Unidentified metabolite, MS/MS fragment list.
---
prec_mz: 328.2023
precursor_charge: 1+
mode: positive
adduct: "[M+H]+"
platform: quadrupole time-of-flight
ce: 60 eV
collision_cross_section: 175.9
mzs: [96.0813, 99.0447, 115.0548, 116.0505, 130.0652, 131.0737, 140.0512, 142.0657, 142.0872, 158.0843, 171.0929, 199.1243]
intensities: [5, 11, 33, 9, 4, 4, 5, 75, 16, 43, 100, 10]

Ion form [M+H]+; neutral M computed as 328.2023 - 1.0073 = 327.1950.
Within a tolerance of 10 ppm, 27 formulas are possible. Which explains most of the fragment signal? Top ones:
C19H25N3O2 +1.1 ppm, 100%
C9H23F2N9O2 +2.3 ppm, 70%
C17H30NO3P -4.0 ppm, 46%
C15H21N9 +9.3 ppm, 91%
m/z 142.0872 cannot arise from C15H21N9, but from C19H25N3O2 it is readily C7H12NO2+.
Of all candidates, C19H25N3O2 explains the product ions best (+1.1 ppm, RDBE 9).
Can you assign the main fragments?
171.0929 C11H11N2+, loss of C8H15NO2
158.0843 C10H10N2+, loss of C9H16NO2
142.0872 C7H12NO2+, loss of C12H14N2
142.0657 C10H8N+, loss of C9H18N2O2
99.0447 C5H7O2+, loss of C14H19N3
Fragment-to-structure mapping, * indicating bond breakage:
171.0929 *CNc1cc(C)c2ccccc2n1
158.0843 *Nc1cc(C)c2ccccc2n1
142.0872 *CN1CCC(C(=O)O)CC1
142.0657 *c1cc(C)c2ccccc2n1
Everything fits Cc1cc(NCCCN2CCC(C(=O)O)CC2)nc2ccccc12, a C19H25N3O2 molecule.
